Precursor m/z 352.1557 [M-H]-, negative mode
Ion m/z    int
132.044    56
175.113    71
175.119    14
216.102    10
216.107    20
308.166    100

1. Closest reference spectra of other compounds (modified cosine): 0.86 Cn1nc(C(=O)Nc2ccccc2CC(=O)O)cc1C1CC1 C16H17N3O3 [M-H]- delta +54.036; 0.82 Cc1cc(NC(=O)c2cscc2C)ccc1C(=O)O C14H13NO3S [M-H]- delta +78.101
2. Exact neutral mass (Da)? 353.1627
3. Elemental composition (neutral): C21H23NO4
4. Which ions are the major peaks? 308.166 C20H22NO2-; 216.102 C13H14NO2-; 175.113 C12H15O-; 132.044 C8H6NO-
5. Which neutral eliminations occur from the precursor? CO2 (carbon dioxide) to 308.166
6. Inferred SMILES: C(=O)(Nc1cccc(CC(=O)O)c1)C1(c2ccc(C)cc2)CCOCC1
7. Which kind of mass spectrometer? Bruker timsTOF Pro 2
8. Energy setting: 40 eV
9. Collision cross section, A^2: 191.5
